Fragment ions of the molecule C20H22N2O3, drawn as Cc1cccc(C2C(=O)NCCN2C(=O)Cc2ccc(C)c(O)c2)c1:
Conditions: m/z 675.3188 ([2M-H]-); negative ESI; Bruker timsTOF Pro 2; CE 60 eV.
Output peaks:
121.065 | 4 [C8H9O-] / 147.045 | 100 [C9H7O2-] / 189.103 | 30 [C11H13N2O-]
268.134 | 4 [C17H18NO2-] / 294.151 | 6 [C19H20NO2-] / 337.156 | 22 [C20H21N2O3-]
CCS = 252.3
